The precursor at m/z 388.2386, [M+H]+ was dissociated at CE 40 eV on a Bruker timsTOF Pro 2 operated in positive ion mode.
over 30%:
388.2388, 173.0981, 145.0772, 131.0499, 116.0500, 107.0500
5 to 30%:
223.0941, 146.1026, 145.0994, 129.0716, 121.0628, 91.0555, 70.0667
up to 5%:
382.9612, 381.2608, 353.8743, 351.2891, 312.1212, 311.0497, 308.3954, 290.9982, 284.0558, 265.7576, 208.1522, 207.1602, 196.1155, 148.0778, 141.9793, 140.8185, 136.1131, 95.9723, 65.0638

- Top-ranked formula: C25H29N3O
- What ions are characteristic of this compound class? 91.0555 = benzyl/tropylium
- Moieties: secondary amine; tertiary amine; nitrile; benzene ring; piperidine
- In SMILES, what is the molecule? N#Cc1cccc(CN2CCC(NC3CC4(CCC4)Oc4ccccc43)CC2)c1
